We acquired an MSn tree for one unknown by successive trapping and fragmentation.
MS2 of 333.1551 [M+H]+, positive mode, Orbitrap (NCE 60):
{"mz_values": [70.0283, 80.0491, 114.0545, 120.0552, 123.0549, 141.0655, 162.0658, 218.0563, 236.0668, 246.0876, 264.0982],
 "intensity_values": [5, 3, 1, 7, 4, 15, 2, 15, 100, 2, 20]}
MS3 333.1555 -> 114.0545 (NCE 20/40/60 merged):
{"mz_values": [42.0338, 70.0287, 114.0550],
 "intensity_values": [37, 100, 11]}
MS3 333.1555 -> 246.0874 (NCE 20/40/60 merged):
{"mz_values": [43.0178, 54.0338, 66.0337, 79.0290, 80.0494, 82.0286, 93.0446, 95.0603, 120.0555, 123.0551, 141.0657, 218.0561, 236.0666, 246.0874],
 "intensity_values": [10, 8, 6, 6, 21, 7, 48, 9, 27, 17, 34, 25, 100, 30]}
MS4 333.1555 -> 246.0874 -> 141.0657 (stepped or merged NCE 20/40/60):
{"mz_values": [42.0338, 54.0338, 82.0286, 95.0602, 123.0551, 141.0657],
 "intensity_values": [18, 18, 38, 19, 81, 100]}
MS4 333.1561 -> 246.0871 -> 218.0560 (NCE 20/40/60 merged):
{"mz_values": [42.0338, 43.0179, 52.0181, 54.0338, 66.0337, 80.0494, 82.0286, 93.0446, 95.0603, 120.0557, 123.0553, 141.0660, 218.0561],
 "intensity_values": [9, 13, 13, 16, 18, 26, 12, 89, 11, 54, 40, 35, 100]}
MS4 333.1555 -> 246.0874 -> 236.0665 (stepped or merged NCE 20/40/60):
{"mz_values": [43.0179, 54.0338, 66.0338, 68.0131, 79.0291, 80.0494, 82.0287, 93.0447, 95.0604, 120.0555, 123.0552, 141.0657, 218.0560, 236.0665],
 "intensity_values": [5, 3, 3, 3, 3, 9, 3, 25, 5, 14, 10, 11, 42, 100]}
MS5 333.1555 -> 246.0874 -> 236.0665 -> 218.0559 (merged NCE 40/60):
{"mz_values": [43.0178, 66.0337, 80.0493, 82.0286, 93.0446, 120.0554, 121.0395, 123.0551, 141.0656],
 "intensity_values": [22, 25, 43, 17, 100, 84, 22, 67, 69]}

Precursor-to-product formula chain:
C16H21N4O4+ -(C11H13N3O2)-> C5H8NO2+
C16H21N4O4+ -(C4H9NO)-> C12H12N3O3+ -(C2H4)-> C10H8N3O3+
Formula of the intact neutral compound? C16H20N4O4. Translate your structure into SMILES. CCOC(=O)c1c(C)nc2cc(C(=O)N3CCOCC3)nn2c1C.
